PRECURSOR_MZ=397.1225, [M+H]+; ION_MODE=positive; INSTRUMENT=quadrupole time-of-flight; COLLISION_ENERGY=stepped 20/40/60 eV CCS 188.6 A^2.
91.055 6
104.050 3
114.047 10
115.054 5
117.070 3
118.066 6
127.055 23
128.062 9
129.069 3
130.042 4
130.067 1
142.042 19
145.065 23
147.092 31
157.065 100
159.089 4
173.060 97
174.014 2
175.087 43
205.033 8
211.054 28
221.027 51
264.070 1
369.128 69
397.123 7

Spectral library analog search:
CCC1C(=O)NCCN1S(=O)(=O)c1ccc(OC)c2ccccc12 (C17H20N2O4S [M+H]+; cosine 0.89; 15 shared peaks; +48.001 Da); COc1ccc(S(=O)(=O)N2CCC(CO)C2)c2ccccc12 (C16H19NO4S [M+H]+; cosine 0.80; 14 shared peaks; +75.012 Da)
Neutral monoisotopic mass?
396.1144
Formulas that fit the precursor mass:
C21H20N2O4S (+2.1 ppm), C13H24F4N2O3S2 (-3.1 ppm), C13H16F4N6O4 (-4.3 ppm), C14H22F6N2S2 (+6.0 ppm); 184 CHNOPSFCl formulas within 10 ppm
MolecularFormula:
C21H20N2O4S
Peak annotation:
369.128 C20H21N2O3S+; 221.027 C11H9O3S+; 175.087 C10H11N2O+; 157.065 C11H9O+; 147.092 C9H11N2+
Structural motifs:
lactam; methoxy; sulfonamide; benzene ring; piperazine
Annotation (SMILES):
COc1ccc(S(=O)(=O)N2CCNC(=O)C2c2ccccc2)c2ccccc12
